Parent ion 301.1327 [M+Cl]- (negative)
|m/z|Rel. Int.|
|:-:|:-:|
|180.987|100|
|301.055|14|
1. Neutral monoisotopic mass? 266.1630
2. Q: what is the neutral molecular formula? C14H22N2O3
3. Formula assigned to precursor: C14H22ClN2O3-
4. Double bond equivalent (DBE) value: 5
5. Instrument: Orbitrap ID-X
6. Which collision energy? 20% (normalized)
